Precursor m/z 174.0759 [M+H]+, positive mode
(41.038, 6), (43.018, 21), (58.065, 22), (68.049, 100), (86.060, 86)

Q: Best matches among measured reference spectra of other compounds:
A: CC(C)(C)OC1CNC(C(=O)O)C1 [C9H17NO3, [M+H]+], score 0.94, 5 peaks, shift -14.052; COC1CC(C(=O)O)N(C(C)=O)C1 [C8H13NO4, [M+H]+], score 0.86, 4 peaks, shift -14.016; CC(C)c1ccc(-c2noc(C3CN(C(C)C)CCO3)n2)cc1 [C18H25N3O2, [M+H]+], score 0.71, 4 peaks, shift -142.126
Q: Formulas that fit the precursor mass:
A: C7H11NO4 (-1.1 ppm)
Q: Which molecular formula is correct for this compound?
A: C7H11NO4
Q: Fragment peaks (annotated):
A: 86.060 C4H8NO+, 68.049 C4H6N+, 58.065 C3H8N+
Q: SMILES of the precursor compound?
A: CC(=O)N1CC(O)CC1C(=O)O
Q: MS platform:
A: Orbitrap ID-X
Q: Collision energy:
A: NCE 60%
